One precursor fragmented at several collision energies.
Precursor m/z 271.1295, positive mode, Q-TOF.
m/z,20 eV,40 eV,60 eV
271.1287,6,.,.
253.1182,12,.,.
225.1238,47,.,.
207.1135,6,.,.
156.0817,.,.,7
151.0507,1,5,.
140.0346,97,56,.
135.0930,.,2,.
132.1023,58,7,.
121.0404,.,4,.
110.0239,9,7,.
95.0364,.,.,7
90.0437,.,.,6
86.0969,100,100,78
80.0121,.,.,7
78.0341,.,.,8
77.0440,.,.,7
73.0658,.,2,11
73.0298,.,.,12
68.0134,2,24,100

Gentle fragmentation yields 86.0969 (C5H12N+) as the main ion, while stronger fragmentation makes 68.0134 (C3H2NO+) the main ion.
Precursor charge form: [M+H]+. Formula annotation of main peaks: 253.1182 C12H17N2O4+, 225.1238 C11H17N2O3+, 140.0346 C6H6NO3+, 132.1023 C6H14NO2+, 86.0969 C5H12N+, 73.0658 C4H9O+, 73.0298 C3H5O2+, 68.0134 C3H2NO+. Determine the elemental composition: C12H18N2O5. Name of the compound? (2R)-2-{[3-(hydroxymethyl)-5-methyl-1,2-oxazol-4-yl]formamido}-4-methylpentanoic acid. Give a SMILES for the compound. N(C(=O)c1c(CO)noc1C)C(CC(C)C)C(=O)O.
